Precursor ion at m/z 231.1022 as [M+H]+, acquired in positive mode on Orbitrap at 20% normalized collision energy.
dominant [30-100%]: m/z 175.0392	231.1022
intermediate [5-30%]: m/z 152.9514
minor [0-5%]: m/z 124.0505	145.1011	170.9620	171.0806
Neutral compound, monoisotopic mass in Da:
230.0943
What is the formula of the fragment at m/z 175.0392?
C10H7O3+
Neutral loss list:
C4H8 (butene) to 175.0392
Deduce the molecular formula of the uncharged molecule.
C14H14O3
In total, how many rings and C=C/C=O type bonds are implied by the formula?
8
Superclass/class:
Hydroxycoumarins
Name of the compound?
Demethylsuberosin
Molecular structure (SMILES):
CC(C)=CCc1cc2ccc(=O)oc2cc1O
